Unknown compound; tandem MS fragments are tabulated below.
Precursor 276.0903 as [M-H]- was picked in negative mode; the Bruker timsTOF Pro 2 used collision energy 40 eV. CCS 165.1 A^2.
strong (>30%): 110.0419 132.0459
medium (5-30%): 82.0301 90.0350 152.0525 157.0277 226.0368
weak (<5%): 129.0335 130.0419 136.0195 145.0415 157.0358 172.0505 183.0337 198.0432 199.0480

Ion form [M-H]-; neutral M computed as 276.0903 + 1.0073 = 277.0976.
formula_candidates=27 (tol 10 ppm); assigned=C12H12FN5O2; error=+0.3 ppm; rdbe=9
Main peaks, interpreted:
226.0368 C10H4N5O2-, loss of C2H7F
152.0525 C8H7FNO-, loss of C4H4N4O
132.0459 C8H6NO-, loss of C4H5FN4O
110.0419 C6H5FN-, loss of C6H6N4O2
90.0350 C6H4N-, loss of C6H7FN4O2
Pieces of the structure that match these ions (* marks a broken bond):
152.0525 *c1cc(NC(C)=O)ccc1F
132.0459 *c1ccc(NC(C)=O)cc1*
110.0419 *Nc1ccc(F)c(*)c1
Compound: Fc1ccc(NC(C)=O)cc1C(=O)Nc1ncnn1C; Formula: C12H12FN5O2
Exact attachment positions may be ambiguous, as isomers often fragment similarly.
